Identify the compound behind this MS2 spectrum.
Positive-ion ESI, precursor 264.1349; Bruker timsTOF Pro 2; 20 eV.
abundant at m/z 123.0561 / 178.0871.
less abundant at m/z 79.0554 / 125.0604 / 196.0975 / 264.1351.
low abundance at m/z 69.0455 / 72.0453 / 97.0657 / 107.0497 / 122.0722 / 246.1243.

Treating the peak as [M+H]+ leaves a neutral of 264.1349 - 1.0073 = 263.1276 Da.
My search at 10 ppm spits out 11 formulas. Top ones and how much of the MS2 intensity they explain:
C13H17N3O3 +2.4 ppm, 100%
C8H18ClN7O +5.7 ppm, 77%
C7H18N7O2P +6.3 ppm, 100%
Parsimony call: C13H17N3O3 (+2.4 ppm, RDBE 7) beats C7H18N7O2P, which covers the fragments equally but needs more heteroatom kinds.
Top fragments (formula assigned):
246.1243 C13H16N3O2+, loss of water (H2O)
196.0975 C10H14NO3+, loss of C3H4N2
178.0871 C10H12NO2+, loss of C3H6N2O
125.0604 C7H9O2+, loss of C6H9N3O
123.0561 C6H7N2O+, loss of C7H11NO2
79.0554 C6H7+, loss of C7H11N3O3
Product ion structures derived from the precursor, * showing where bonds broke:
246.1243 *C(=O)C12CC(NC(=O)CCn3cccn3)CC1C2
196.0975 *CCC(=O)NC1CC2CC2(C(=O)O)C1
178.0871 *CCC(=O)NC1CC2CC2(C(*)=O)C1
125.0604 *C1CC2CC2(C(=O)O)C1
Best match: C1C(NC(=O)CCn2cccn2)CC2CC12C(=O)O [C13H17N3O3]
